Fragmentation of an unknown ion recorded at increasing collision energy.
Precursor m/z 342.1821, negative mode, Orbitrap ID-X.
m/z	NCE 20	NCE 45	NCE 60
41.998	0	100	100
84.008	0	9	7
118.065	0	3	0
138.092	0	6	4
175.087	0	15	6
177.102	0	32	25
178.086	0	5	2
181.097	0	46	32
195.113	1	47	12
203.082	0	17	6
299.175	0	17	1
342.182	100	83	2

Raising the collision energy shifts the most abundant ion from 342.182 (C19H24N3O3-) to 41.998 (CNO-).
1. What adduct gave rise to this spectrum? [M-H]-
2. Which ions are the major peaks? 299.175 C18H23N2O2-; 203.082 C11H11N2O2-; 195.113 C10H15N2O2-; 181.097 C9H13N2O2-; 177.102 C10H13N2O-; 175.087 C10H11N2O-; 41.998 CNO-
3. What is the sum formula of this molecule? C19H25N3O3
4. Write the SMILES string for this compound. C(=O)(CN1C(=O)NC2(CCCCC2C)C1=O)NCc1ccc(C)cc1
